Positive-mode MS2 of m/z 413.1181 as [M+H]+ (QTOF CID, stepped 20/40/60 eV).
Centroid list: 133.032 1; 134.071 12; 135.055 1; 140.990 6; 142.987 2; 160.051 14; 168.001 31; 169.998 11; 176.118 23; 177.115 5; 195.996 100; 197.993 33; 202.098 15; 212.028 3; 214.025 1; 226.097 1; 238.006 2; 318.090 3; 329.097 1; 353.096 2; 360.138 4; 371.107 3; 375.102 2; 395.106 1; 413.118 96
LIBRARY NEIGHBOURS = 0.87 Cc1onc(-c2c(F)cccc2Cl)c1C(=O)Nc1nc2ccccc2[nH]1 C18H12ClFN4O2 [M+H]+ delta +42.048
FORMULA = C21H18ClFN4O2
FRAGMENTS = 360.138 C21H17FN4O+; 212.028 C10H8ClFNO+; 202.098 C11H12N3O+; 195.996 C9H4ClFNO+; 176.118 C10H14N3+; 168.001 C8H4ClFN+; 160.051 C8H6N3O+; 134.071 C7H8N3+
SMILES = CCCn1c(NC(=O)c2c(-c3c(F)cccc3Cl)noc2C)nc2ccccc21
